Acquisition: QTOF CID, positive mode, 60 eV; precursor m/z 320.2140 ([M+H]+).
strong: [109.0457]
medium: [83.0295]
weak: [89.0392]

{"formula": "C18H26FN3O", "groups": "tertiary amine, urea, benzene ring, piperidine, aryl fluoride", "smiles": "O=C(NCCC1CC1)NC1CCN(Cc2ccccc2F)CC1"}
